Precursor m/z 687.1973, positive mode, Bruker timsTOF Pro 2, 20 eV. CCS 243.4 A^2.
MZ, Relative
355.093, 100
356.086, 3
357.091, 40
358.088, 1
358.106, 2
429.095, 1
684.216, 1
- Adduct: [2M+Na]+
- Exact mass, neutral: 332.1040
- Which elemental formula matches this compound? C16H17ClN4O2
- Precursor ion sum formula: C32H34Cl2N8NaO4+
